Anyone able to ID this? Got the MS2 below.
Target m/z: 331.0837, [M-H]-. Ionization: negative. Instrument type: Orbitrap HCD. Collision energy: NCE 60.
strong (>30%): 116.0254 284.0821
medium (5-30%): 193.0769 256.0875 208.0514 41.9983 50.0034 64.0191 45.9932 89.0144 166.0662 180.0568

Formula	C18H12N4O3
Name	10074-G5
Smiles	c1ccc(-c2ccccc2)c(Nc2ccc([N+](=O)[O-])c3nonc23)c1
